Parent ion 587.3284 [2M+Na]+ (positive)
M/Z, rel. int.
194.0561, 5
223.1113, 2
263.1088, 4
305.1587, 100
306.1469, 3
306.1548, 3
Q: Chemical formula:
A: C13H22N4O3
Q: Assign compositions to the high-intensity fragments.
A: 305.1587 C13H22N4NaO3+; 194.0561 C8H8N3O3+
Q: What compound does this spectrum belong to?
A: 1-[3-(dimethylamino)-4-methylpyrrolidin-1-yl]-2-[(3-methyl-1,2,4-oxadiazol-5-yl)methoxy]ethan-1-one
Q: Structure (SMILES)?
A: Cc1noc(COCC(=O)N2CC(C)C(N(C)C)C2)n1
Q: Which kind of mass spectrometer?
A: Bruker timsTOF Pro 2
Q: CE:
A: 60 eV
Q: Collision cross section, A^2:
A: 245.8
